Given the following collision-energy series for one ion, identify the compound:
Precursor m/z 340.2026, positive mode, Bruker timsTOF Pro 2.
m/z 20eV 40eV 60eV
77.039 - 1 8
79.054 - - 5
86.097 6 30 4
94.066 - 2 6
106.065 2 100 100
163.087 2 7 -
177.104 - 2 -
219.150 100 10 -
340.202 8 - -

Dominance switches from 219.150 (C13H19N2O+) to 106.065 (C7H8N+) across the collision energy range.
PRECURSOR_TYPE:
[M+H]+
Fragmentation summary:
219.150 C13H19N2O+, 106.065 C7H8N+, 86.097 C5H12N+
Formula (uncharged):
C20H25N3O2
Structure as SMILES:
CC(C)CN(CC(=O)Nc1ccccc1)CC(=O)Nc1ccccc1
